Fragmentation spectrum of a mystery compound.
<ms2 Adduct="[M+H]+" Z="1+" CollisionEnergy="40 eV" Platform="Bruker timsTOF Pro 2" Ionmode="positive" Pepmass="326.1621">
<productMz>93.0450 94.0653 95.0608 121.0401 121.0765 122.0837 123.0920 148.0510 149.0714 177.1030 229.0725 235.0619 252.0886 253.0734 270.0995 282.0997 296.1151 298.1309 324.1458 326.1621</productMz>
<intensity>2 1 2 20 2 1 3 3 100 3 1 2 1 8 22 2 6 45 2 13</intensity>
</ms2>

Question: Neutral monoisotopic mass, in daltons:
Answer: 325.1539
Question: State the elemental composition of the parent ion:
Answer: C17H20N5O2+
Question: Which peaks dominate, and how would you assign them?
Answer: 298.1309 C15H16N5O2+, 296.1151 C15H14N5O2+, 270.0995 C13H12N5O2+, 253.0734 C13H9N4O2+, 149.0714 C8H9N2O+, 148.0510 C7H6N3O+, 121.0401 C6H5N2O+
Question: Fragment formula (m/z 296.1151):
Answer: C15H14N5O2+
Question: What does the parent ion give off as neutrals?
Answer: C2H4 (ethylene) to 298.1309; C4H11N (diethylamine) to 253.0734
Question: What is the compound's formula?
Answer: C17H19N5O2
Question: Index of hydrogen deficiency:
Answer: 11
Question: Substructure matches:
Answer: amide, aniline nitrogen, benzene ring, pyridine, imidazole
Question: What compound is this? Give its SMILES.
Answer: c1(C(=O)Nc2ccc3[nH]c(=O)[nH]c3c2)ccc(N(CC)CC)nc1
